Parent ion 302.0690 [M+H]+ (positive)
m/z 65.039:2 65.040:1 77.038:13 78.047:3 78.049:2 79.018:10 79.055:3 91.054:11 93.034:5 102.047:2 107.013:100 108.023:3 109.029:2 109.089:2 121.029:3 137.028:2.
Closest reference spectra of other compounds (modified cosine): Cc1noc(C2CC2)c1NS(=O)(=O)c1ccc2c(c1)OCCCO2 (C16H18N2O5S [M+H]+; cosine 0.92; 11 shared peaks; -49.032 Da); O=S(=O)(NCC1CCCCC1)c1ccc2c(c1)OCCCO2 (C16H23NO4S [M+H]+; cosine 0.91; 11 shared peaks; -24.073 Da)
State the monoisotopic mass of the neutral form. 301.0620
Give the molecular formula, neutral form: C12H15NO6S
Predicted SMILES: O=C(O)CCNS(=O)(=O)c1ccc2c(c1)OCCCO2
Instrument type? Bruker timsTOF Pro 2
CE: 60 eV
Collision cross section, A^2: 165.9
